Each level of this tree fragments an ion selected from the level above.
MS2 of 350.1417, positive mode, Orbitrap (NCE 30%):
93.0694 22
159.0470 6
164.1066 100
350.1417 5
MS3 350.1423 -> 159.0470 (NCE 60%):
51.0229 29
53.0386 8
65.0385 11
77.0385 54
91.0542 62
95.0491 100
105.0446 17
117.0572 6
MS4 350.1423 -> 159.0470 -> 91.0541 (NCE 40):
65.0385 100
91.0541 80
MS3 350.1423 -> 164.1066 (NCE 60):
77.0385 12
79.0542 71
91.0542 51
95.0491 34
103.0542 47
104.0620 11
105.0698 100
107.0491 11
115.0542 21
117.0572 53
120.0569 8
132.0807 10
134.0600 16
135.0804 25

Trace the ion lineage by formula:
C18H24NO4S+ -(C11H13NO2)-> C7H11O2S+ -(H4O2S)-> C7H7+
C18H24NO4S+ -(C8H10O3S)-> C10H14NO+
What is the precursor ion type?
[M+H]+
Suggest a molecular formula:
C18H23NO4S
Structure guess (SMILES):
COc1cccc2c1CCN(C(=O)C1CC13CCS(=O)(=O)CC3)C2
